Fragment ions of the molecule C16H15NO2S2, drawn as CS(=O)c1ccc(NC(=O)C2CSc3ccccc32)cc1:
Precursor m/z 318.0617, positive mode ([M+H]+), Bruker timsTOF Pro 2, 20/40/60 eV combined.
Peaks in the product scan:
mass/charge | int
---: | ---:
91.055 | 269
93.058 | 42
124.022 | 136
135.027 | 999
138.037 | 21
139.045 | 179
141.025 | 83
156.048 | 339
163.022 | 88
318.062 | 349
Ion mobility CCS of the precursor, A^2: 179.2
